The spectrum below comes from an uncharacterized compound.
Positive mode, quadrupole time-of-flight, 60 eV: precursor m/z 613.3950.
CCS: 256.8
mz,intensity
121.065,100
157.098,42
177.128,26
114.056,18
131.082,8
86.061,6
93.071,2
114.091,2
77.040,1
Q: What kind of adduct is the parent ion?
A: [2M+H]+
Q: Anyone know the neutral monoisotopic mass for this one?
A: 306.1943
Q: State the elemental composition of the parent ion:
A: C34H53N4O6+
Q: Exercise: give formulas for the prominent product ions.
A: 177.128 C12H17O+, 157.098 C7H13N2O2+, 131.082 C5H11N2O2+, 121.065 C8H9O+, 114.056 C5H8NO2+
Q: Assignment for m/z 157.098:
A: C7H13N2O2+
Q: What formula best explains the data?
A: C17H26N2O3
Q: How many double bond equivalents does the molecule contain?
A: 6
Q: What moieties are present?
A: urea, benzene ring
Q: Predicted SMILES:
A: CC(C)COc1ccc(C(C)NC(=O)N2CCCCO2)cc1
Q: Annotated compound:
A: N-{1-[4-(2-methylpropoxy)phenyl]ethyl}-1,2-oxazinane-2-carboxamide
